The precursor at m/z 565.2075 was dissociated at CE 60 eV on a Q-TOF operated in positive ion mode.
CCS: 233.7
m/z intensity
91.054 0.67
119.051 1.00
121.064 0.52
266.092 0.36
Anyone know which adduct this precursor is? [2M+H]+. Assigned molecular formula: C16H14N2O3. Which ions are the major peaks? 121.064 C8H9O+; 119.051 C8H7O+; 91.054 C7H7+. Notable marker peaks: 91.054 = benzyl/tropylium. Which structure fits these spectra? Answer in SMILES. c1ccc2c(c1)OCC2C(=O)Nc1cccc(C(N)=O)c1. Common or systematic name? N-(3-carbamoylphenyl)-2,3-dihydro-1-benzofuran-3-carboxamide.
